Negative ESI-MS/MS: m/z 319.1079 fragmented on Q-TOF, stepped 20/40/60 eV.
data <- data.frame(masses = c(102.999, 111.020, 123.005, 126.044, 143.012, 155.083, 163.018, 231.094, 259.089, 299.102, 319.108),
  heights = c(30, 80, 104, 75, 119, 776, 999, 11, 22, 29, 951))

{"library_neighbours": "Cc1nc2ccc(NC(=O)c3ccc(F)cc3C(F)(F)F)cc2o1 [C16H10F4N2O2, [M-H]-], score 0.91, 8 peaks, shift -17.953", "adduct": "[M-H]-", "formula": "C14H16F4N2O2", "fragments": "163.018 C7H3F4-, 155.083 C7H11N2O2-, 143.012 C7H2F3-, 126.044 C5H6N2O2-, 123.005 C7HF2-", "rdbe": "6", "groups": "amide, benzene ring, trifluoromethyl, aryl fluoride", "smiles": "CCC(CC)(NC(=O)c1ccc(F)cc1C(F)(F)F)C(N)=O"}
